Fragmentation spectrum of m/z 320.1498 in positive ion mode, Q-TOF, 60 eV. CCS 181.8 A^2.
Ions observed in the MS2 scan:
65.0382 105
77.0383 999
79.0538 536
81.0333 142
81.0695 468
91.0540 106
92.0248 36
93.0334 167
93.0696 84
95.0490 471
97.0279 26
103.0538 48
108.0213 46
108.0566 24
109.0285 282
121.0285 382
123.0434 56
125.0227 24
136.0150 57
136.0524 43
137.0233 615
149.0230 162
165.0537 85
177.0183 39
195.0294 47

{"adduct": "[M+H]+", "neutral_mass": "319.1420", "precursor_ion": "C17H22NO5+", "fragments": "149.0230 C8H5O3+, 137.0233 C7H5O3+, 121.0285 C7H5O2+, 95.0490 C6H7O+, 93.0334 C6H5O+, 81.0695 C6H9+, 79.0538 C6H7+, 77.0383 C6H5+", "diagnostic_ions": "77.0383 = phenyl", "formula": "C17H21NO5", "rdbe": "8", "groups": "carboxylic acid; amide; benzene ring", "smiles": "CCOc1cc(C(=O)NC2CC=CCC2)ccc1OCC(=O)O"}
